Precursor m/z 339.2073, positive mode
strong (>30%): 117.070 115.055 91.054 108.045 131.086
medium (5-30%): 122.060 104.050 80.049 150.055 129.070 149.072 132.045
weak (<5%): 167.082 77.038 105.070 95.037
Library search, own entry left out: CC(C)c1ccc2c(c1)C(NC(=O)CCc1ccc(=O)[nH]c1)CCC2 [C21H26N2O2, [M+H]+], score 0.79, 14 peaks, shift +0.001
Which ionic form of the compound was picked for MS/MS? [M+H]+
Candidate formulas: C21H26N2O2 (+1.8 ppm), C20H31ClO2 (-3.6 ppm), C13H31ClN6S (-5.7 ppm), C14H31FN4S2 (+7.7 ppm); 29 CHNOPSFCl formulas within 10 ppm
Molecular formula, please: C21H26N2O2
Main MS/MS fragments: 131.086 C10H11+, 122.060 C7H8NO+, 117.070 C9H9+, 115.055 C9H7+, 108.045 C6H6NO+, 104.050 C7H6N+, 91.054 C7H7+, 80.049 C5H6N+
Predicted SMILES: c1cc(=O)[nH]cc1CCC(=O)NC1CC(C)(C)CCc2ccccc21
Identify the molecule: N-{7,7-dimethyl-6,7,8,9-tetrahydro-5H-benzo[7]annulen-5-yl}-3-(6-oxo-1,6-dihydropyridin-3-yl)propanamide
MS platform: Bruker timsTOF Pro 2
Collision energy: 60 eV
Collision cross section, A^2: 183.0
